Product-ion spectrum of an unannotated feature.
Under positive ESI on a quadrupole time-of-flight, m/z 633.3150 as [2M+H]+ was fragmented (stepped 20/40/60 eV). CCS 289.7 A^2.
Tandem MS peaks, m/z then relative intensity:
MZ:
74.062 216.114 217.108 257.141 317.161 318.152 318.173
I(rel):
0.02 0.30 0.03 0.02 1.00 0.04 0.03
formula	C16H20N4O3
smiles	CCc1cc(=O)[nH]c(-c2cccc(NC(=O)C(N)COC)c2)n1
